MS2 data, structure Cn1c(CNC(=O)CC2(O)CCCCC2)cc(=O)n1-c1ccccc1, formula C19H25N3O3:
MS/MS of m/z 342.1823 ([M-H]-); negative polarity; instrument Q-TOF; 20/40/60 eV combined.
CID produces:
244.1098 100
125.0722 58
185.0726 24
161.0725 16
151.0512 14
92.0513 11
202.0986 10
229.0855 10
109.0415 9
119.0614 8
342.1841 7
81.0467 7
84.0459 6
186.0677 5
82.0307 4
117.0456 4
83.0616 4
98.0613 3
159.0560 2
CCS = 187.9
